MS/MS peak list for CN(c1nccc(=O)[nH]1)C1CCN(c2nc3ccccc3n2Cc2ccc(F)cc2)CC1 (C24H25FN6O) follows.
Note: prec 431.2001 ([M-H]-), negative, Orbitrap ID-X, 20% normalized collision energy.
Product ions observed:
high [over 30%]: [124.051 [C5H6N3O-]; 431.198 [C24H24FN6O-]]
mid [5 to 30%]: [178.098 [C9H12N3O-]; 190.098 [C10H12N3O-]; 240.093 [C14H11FN3-]]
